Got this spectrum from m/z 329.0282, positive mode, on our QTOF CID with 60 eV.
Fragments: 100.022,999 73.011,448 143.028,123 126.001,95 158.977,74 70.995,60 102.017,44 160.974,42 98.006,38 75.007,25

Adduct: [M+H]+
Neutral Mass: 328.0204
Precursor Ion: C14H15Cl2N2OS+
Fragments: 143.028 C5H7N2OS+, 126.001 C5H4NOS+, 100.022 C4H6NS+, 98.006 C4H4NS+
Formula: C14H14Cl2N2OS
Rdbe: 8
Groups: amide, benzene ring, thiazole, aryl chloride
Smiles: Cc1ncsc1C(=O)NC(C)(C)c1ccc(Cl)c(Cl)c1
